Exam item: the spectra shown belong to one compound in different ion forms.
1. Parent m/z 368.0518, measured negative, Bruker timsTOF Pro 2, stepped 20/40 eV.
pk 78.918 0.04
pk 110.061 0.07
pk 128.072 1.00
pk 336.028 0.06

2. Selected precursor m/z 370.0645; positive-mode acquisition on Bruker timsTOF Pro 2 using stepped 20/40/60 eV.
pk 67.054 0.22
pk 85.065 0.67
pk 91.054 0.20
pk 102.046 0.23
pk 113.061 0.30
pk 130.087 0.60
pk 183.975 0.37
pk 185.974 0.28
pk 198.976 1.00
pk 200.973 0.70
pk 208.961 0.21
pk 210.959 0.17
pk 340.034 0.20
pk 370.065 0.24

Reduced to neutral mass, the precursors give 369.0591 from 368.0518 as [M-H]-, 369.0572 from 370.0645 as [M+H]+.
Formula: C16H20BrNO4
Fragments: from the [M-H]- precursor, 336.028 C15H15BrNO3-; 128.072 C6H10NO2-; 110.061 C6H8NO-; 78.918 Br-
Smiles: COC(=O)CC(NC(=O)C1CCOCC1)c1cccc(Br)c1
